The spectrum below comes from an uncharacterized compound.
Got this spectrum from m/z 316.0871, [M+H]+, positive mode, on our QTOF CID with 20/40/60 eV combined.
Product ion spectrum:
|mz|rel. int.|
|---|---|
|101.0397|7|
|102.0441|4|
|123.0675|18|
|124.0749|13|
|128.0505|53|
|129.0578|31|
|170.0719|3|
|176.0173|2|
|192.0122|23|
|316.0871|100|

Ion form [M+H]+; neutral M computed as 316.0871 - 1.0073 = 315.0798.
Elemental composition C14H13N5O2S (+2.6 ppm, RDBE 11), picked from 59 formulas within 10 ppm.
Annotated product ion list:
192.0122 C9H6NO2S+, loss of C5H8N4
129.0578 C9H7N+, loss of C5H7N4O2S
128.0505 C9H6N+, loss of C5H8N4O2S
123.0675 C5H7N4+, loss of C9H7NO2S
Fragments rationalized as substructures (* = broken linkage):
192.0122 *S(=O)(=O)c1cccc2cccnc12
129.0578 *c1cccc2cccnc12
128.0505 *c1cccc2cccnc12
123.0675 *N1CCCn2ncnc21
In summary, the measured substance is O=S(=O)(c1cccc2cccnc12)N1CCCn2ncnc21, of composition C14H13N5O2S.
